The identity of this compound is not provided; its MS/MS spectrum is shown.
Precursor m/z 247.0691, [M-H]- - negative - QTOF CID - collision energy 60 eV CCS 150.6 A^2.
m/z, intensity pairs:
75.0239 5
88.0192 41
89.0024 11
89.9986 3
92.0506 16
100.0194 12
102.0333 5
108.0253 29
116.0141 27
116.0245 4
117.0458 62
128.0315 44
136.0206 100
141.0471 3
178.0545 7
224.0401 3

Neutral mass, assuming [M-H]-: 247.0691 + 1.0073 = 248.0764 Da.
Of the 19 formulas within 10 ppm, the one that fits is C13H10F2N2O (+1.0 ppm, RDBE 9).
Formulas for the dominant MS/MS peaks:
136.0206 C7H3FNO-, loss of C6H6FN
128.0315 C6H4F2N-, loss of C7H5NO
117.0458 C7H5N2-, loss of C6H4F2O
108.0253 C6H3FN-, loss of C7H6FNO
88.0192 C6H2N-, loss of C7H7F2NO
Final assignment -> N-(2,3-difluorophenyl)-2-methylpyridine-3-carboxamide, C13H10F2N2O, Cc1ncccc1C(=O)Nc1cccc(F)c1F
